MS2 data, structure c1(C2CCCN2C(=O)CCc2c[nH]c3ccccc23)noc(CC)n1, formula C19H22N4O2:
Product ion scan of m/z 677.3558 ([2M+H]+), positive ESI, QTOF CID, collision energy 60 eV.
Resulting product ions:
130.065 737
144.082 154
168.114 999
172.076 200
